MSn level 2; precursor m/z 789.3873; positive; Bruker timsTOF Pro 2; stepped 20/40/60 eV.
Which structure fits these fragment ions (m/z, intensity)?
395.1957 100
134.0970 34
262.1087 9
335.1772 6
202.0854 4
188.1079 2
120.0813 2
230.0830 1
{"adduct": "[2M+H]+", "neutral_mass": "394.1893", "formula": "C23H26N2O4", "precursor_ion": "C46H53N4O8+", "fragments": "395.1957 C23H27N2O4+; 335.1772 C21H23N2O2+; 262.1087 C14H16NO4+; 202.0854 C12H12NO2+; 134.0970 C9H12N+", "smiles": "C1(=O)CC(C(=O)NC(Cc2ccccc2)C(=O)OC)CN1c1cccc(C)c1C"}
